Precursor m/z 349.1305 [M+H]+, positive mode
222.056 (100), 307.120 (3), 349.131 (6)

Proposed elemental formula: C19H16N4O3. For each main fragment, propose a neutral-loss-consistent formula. 222.056 C14H8NO2+. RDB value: 14. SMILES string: Cc1nc(CN(C)C(=O)c2cccc(Oc3ccc(C#N)cc3)c2)no1. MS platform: Bruker timsTOF Pro 2. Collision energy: 20 eV. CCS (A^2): 189.7.
